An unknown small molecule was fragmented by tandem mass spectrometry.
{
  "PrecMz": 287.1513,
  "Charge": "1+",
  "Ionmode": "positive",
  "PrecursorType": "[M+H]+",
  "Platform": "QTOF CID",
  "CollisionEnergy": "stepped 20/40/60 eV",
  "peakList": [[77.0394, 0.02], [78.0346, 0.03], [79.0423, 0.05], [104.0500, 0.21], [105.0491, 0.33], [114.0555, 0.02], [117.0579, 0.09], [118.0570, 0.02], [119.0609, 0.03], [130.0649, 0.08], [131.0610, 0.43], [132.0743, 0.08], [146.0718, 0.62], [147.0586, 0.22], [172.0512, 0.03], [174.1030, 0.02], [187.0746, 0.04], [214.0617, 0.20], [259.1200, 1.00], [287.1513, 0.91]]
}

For [M+H]+ the neutral molecule weighs 287.1513 - 1.0073 = 286.1440.
Against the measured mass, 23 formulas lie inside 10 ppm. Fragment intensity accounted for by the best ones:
C8H18N10S +1.3 ppm, 72%
C15H18N4O2 +3.7 ppm, 79%
C10H19ClN8 +6.7 ppm, 48%
C15H18N4O2 explains m/z 174.1030 as C10H12N3+, a fragment for which C8H18N10S has no subformula.
Record: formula C15H18N4O2; mass accuracy +3.7 ppm; RDBE 9; chosen by fragment support.
Identify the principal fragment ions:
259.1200 C13H15N4O2+, loss of ethylene (C2H4)
214.0617 C11H8N3O2+, loss of C4H11N
146.0718 C8H8N3+, loss of C7H11NO2
131.0610 C8H7N2+, loss of C7H12N2O2
130.0649 C9H8N+, loss of C6H11N3O2
117.0579 C8H7N+, loss of C7H12N3O2
104.0500 C7H6N+, loss of C8H13N3O2
Matched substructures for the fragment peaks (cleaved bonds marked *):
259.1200 *NC(=O)Cc1nc(C2(c3ccncc3)CCC2)no1
130.0649 *C1(c2ccncc2)CCC1
Formula C15H18N4O2 - structure CCNC(=O)Cc1nc(C2(c3ccncc3)CCC2)no1.
Isomers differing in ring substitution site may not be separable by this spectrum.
